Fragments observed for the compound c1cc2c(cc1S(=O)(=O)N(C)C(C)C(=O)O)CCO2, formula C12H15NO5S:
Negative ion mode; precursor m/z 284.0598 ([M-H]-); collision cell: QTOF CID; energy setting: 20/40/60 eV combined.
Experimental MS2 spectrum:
119.050 145 C8H7O-
183.013 999 C8H7O3S-
212.039 279 C9H10NO3S-
284.060 189 C12H14NO5S-
CCS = 166.3
